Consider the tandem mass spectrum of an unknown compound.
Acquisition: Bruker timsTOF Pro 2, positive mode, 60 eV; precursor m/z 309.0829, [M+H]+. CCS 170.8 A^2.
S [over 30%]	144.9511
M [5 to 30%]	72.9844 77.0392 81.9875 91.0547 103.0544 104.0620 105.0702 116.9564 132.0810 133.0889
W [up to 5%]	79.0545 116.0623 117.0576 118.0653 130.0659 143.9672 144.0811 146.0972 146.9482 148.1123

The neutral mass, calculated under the [M+H]+ assumption, is 309.0829 - 1.0073 = 308.0756 Da.
Formula: C15H17ClN2OS, +2.0 ppm, RDBE 8 (one of 70 candidates at 10 ppm).
Going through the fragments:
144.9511 C5H2ClOS+, loss of C10H16N2
133.0889 C9H11N+, loss of C6H7ClNOS
132.0810 C9H10N+, loss of C6H8ClNOS
116.9564 C4H2ClS+, loss of C11H16N2O
105.0702 C8H9+, loss of C7H9ClN2OS
104.0620 C8H8+, loss of C7H10ClN2OS
103.0544 C8H7+, loss of C7H11ClN2OS
91.0547 C7H7+, loss of C8H11ClN2OS; benzyl/tropylium
77.0392 C6H5+, loss of C9H13ClN2OS; phenyl
Structural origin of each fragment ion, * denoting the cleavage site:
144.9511 *C(=O)c1sccc1Cl
116.9564 *c1sccc1Cl
105.0702 *CC(*)c1ccccc1
104.0620 *CC(*)c1ccccc1
It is 3-chloro-N-[2-(dimethylamino)-1-phenylethyl]thiophene-2-carboxamide, C15H17ClN2OS; SMILES string CN(C)CC(NC(=O)c1sccc1Cl)c1ccccc1.
Exact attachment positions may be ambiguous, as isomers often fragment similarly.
